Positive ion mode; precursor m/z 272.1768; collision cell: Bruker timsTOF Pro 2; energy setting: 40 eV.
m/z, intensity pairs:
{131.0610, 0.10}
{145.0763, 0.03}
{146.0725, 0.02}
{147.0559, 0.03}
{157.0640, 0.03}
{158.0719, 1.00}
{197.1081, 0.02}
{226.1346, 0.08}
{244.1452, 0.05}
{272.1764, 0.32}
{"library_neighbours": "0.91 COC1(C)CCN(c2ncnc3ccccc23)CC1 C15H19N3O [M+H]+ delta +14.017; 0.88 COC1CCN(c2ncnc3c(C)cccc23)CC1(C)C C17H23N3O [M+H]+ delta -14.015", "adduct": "[M+H]+", "candidate_formulas": "C16H21N3O (+3.9 ppm), C10H23F2N3O3 (-4.5 ppm), C13H25N3OS (-8.5 ppm); 9 CHNOPSFCl formulas within 10 ppm", "formula": "C16H21N3O", "smiles": "CCOC1(C)CCN(c2ncnc3ccccc23)CC1"}
